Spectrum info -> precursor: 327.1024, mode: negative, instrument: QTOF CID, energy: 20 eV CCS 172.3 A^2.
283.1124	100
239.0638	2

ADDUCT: [M-H]-
NEUTRAL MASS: 328.1093
FORMULA: C14H20N2O5S
FRAGMENTS: 283.1124 C13H19N2O3S-
SMILES: CCNS(=O)(=O)c1ccc(CNC(=O)C(C)(C)C(=O)O)cc1
